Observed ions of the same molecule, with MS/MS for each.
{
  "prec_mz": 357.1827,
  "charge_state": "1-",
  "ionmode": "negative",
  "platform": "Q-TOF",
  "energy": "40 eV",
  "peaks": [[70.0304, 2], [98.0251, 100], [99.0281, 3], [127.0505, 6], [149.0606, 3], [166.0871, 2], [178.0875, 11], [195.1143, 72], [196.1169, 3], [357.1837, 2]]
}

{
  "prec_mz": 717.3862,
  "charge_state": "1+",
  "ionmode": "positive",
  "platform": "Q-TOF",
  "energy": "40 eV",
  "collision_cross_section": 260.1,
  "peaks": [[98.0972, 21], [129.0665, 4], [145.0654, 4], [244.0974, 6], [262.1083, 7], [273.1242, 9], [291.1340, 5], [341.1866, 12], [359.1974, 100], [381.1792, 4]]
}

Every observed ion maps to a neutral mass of 358.1900 from 357.1827 as [M-H]-; 358.1895 from 717.3862 as [2M+H]+.
- Formula: C20H26N2O4
- Annotate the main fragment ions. from the [2M+H]+ precursor, 359.1974 C20H27N2O4+, 341.1866 C20H25N2O3+, 273.1242 C15H17N2O3+, 262.1083 C14H16NO4+, 98.0972 C6H12N+
- SMILES: O=C(O)C(CNC(=O)C1CC(=O)N(C2CCCC2)C1)Cc1ccccc1
- Identity: 2-benzyl-3-[(1-cyclopentyl-5-oxopyrrolidin-3-yl)formamido]propanoic acid
